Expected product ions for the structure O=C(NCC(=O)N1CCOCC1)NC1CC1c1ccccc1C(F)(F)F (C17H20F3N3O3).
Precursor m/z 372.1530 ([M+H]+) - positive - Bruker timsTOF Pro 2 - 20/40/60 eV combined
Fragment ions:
large: 145.0976 [C6H13N2O2+]; 88.0764 [C4H10NO+]
medium: 285.0850 [C13H12F3N2O2+]; 171.0769 [C7H11N2O3+]
small: 202.0845 [C10H11F3N+]; 185.0580 [C10H8F3+]; 165.0514 [C10H7F2+]; 114.0552 [C5H8NO2+]
